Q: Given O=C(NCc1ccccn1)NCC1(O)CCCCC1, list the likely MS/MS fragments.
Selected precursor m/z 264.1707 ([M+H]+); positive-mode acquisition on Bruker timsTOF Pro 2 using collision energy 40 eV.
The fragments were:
**above 30% of base peak** 92.049 [C6H6N+] 135.056 [C7H7N2O+] 109.076 [C6H9N2+]
**5-30%** 95.085 [C7H11+]
**below 5%** 65.038 [C5H5+] 112.112 [C7H14N+]
